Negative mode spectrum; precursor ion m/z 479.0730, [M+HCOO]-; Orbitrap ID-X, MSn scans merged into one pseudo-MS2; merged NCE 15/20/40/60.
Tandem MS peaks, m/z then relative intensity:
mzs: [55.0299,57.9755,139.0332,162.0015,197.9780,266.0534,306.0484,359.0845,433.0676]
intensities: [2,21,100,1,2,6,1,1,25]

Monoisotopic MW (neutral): 434.0750
What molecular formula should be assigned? C18H19ClN6OS2
Assigned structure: Cc1cc(C)nc(SCc2nnc(SCC(=O)Nc3cccc(Cl)c3)n2C)n1
